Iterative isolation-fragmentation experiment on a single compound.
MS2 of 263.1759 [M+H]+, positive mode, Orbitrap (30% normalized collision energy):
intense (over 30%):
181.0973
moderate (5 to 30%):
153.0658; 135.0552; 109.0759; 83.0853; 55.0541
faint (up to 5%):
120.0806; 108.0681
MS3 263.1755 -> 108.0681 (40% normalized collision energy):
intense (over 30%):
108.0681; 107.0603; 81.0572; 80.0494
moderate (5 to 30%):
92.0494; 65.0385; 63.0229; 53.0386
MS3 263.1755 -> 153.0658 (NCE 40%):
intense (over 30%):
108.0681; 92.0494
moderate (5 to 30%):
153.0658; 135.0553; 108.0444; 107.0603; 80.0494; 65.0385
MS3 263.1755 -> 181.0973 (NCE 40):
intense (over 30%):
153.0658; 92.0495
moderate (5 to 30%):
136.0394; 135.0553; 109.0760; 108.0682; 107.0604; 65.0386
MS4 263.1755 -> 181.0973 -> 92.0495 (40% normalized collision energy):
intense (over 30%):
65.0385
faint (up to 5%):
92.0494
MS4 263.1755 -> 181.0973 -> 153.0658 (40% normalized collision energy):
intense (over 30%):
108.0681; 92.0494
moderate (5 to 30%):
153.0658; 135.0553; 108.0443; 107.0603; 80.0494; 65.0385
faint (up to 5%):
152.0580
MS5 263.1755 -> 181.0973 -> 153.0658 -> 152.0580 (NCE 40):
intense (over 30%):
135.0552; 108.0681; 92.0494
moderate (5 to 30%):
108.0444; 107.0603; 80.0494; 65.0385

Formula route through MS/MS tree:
C15H23N2O2+ -(C9H15O2)-> C6H8N2+
C15H23N2O2+ -(C8H14)-> C7H9N2O2+
C15H23N2O2+ -(C6H10)-> C9H13N2O2+ -(C3H7NO2)-> C6H6N+
C15H23N2O2+ -(C6H10)-> C9H13N2O2+ -(C2H4)-> C7H9N2O2+ -(H)-> C7H8N2O2+
Deduce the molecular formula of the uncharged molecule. C15H22N2O2. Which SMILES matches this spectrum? CCOC(=O)c1ccc(NC2CCCCC2)c(N)c1. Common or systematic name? Ferrostatin-1.
